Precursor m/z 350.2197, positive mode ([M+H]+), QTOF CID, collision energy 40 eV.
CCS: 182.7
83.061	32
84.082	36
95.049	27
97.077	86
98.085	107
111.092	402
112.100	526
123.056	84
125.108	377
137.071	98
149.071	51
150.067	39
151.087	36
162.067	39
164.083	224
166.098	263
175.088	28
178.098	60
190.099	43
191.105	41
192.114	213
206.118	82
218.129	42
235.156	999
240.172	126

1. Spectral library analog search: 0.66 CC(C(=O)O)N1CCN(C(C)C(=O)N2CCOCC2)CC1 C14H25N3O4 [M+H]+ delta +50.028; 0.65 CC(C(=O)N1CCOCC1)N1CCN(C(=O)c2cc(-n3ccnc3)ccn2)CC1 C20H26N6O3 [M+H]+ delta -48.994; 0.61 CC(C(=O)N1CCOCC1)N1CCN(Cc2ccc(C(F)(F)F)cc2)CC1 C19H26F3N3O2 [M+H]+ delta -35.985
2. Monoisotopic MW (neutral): 349.2114
3. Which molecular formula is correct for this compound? C17H27N5O3
4. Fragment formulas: 240.172 C12H22N3O2+; 235.156 C12H19N4O+; 192.114 C10H14N3O+; 166.098 C8H12N3O+; 164.083 C8H10N3O+; 125.108 C7H13N2+; 112.100 C6H12N2+; 111.092 C6H11N2+
5. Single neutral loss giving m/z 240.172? C5H6N2O
6. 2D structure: N1(C(C)C(=O)N2CCOCC2)CCN(Cc2ccc(OC)nn2)CC1
7. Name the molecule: 2-{4-[(6-methoxypyridazin-3-yl)methyl]piperazin-1-yl}-1-(morpholin-4-yl)propan-1-one
